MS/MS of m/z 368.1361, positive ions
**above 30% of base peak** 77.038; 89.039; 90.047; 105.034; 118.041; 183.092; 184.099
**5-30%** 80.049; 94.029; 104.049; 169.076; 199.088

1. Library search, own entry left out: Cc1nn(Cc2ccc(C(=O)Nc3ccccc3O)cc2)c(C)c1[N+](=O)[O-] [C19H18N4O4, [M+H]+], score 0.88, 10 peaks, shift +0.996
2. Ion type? [M+H]+
3. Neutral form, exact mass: 367.1281
4. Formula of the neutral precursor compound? C18H17N5O4
5. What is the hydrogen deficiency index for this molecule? 13
6. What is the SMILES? Cc1nn(Cc2ccc(C(=O)Nc3ncccc3O)cc2)c(C)c1[N+](=O)[O-]
7. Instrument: Bruker timsTOF Pro 2
8. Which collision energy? 60 eV
9. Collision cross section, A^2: 199.2
